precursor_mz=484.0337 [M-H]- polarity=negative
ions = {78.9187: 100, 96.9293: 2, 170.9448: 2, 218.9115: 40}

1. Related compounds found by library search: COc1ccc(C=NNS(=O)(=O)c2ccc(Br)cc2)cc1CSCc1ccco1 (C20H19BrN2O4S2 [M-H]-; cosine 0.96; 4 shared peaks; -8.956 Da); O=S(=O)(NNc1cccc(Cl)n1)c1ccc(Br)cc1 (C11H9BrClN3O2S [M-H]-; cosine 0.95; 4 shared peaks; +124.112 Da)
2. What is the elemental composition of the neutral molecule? C22H20BrN3O3S
3. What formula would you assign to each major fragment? 218.9115 C6H4BrO2S-; 78.9187 Br-
4. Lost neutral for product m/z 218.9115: C16H15N3O
5. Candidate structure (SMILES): N(N=C(C)c1ccc(NC(=O)c2ccccc2C)cc1)S(=O)(=O)c1ccc(Br)cc1
6. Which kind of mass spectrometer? Orbitrap ID-X, MSn scans merged into one pseudo-MS2
7. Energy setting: stepped or merged NCE 15/20/40/60
